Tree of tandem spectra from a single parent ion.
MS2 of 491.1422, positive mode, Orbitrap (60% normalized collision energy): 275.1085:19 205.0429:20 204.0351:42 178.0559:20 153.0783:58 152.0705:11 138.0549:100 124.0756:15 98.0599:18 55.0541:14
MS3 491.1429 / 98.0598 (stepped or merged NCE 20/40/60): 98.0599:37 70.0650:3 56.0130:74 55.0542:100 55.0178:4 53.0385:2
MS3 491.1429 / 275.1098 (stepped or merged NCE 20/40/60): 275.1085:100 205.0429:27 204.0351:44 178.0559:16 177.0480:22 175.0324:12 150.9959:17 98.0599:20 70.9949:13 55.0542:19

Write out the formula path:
C22H27N4O5S2+, minus C17H19N3O4S2 gives C5H8NO+
Adduct	[M+H]+
Formula	C22H26N4O5S2
Class	Benzene and substituted derivatives / Sulfanilides
Smiles	COc1ccc(NS(=O)(=O)c2cc(-c3nc(C)c(C(=O)N4CCCC4)s3)n(C)c2)c(OC)c1
